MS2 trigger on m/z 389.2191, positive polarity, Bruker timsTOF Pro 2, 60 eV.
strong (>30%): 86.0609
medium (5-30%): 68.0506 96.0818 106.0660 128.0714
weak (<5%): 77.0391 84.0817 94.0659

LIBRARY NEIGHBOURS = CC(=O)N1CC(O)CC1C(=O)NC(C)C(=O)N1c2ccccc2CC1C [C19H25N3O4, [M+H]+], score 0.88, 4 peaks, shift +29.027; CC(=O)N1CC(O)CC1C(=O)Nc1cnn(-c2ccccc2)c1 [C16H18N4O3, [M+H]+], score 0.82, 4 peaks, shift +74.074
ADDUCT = [M+H]+
CANDIDATE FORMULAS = C17H29FN4O5 (-1.0 ppm), C20H28N4O4 (+2.0 ppm), C15H34FN2O6P (-5.2 ppm), C13H25FN10O3 (+6.0 ppm), C14H33ClN4O6 (+7.6 ppm); 67 CHNOPSFCl formulas within 10 ppm
FORMULA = C20H28N4O4
FRAGMENTS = 128.0714 C6H10NO2+; 106.0660 C7H8N+; 96.0818 C6H10N+; 86.0609 C4H8NO+; 68.0506 C4H6N+
RDBE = 9
GROUPS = amide; alcohol; tertiary amine; benzene ring; piperidine; pyrrolidine
SMILES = CC(=O)N1CC(O)CC1C(=O)NC1CCN(CC(=O)Nc2ccccc2)CC1
